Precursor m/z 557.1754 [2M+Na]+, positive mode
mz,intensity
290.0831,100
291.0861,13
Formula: C13H17NO3S
Fragments: 290.0831 C13H17NNaO3S+
Instrument: Bruker timsTOF Pro 2
Collision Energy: 20 eV
Ccs: 233.7
